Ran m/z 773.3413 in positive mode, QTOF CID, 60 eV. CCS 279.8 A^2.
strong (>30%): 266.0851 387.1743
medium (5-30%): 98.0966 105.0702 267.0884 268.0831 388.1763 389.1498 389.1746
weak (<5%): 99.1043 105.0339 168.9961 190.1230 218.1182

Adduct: [2M+H]+
Formula: C21H26N2O3S
Smiles: O=C(NCCc1ccccc1)c1cccc(S(=O)(=O)N2CCCCCC2)c1
